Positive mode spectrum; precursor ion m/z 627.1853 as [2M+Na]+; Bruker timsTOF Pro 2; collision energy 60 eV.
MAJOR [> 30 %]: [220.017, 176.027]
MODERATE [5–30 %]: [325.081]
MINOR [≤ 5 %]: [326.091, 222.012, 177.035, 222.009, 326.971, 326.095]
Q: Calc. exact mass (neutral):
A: 302.0977
Q: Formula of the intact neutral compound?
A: C17H18O3S
Q: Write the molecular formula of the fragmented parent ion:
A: C34H36NaO6S2+
Q: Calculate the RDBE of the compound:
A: 9
Q: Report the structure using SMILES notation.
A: c1cccc(CS(=O)Cc2cccc3c2OCCO3)c1C
